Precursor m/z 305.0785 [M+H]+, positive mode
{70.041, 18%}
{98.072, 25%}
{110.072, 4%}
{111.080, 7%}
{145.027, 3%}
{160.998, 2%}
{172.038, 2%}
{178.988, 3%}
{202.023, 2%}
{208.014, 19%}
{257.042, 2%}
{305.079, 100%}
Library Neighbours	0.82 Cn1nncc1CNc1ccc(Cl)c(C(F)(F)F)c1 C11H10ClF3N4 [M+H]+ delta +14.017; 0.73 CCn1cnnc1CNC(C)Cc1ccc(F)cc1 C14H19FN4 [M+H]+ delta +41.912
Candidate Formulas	C12H12ClF3N4 (+3.2 ppm), C13H13N4O3P (-4.3 ppm), C9H13ClN6O4 (+8.4 ppm); 67 CHNOPSFCl formulas within 10 ppm
Formula	C12H12ClF3N4
Fragments	208.014 C8H6ClF3N+; 98.072 C4H8N3+; 70.041 C2H4N3+
Rdbe	7
Smiles	n1(CC)nncc1CNc1ccc(Cl)c(C(F)(F)F)c1
Instrument	Bruker timsTOF Pro 2
Collision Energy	20/40/60 eV combined
